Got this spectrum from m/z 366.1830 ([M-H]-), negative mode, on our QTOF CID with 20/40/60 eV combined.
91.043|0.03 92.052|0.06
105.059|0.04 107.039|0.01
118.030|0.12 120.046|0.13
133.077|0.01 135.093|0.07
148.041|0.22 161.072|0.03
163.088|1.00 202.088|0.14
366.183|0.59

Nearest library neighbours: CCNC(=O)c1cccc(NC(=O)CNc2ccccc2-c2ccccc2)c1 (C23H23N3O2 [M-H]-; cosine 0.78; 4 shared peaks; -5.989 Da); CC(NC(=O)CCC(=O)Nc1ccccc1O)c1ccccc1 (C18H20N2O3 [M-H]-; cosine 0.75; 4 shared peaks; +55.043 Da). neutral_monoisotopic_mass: 367.1896. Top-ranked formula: C21H25N3O3. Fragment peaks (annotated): 202.088 C12H12NO2-; 163.088 C9H11N2O-; 148.041 C8H6NO2-; 135.093 C8H11N2-; 120.046 C7H6NO-; 118.030 C7H4NO-; 105.059 C7H7N-; 92.052 C6H6N-. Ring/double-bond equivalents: 11. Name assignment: 3-[2-(2-ethyl-3,4-dihydro-2H-1,4-benzoxazin-4-yl)acetamido]-N,N-dimethylbenzamide. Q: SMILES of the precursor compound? c1cccc2c1OC(CC)CN2CC(=O)Nc1cccc(C(=O)N(C)C)c1.
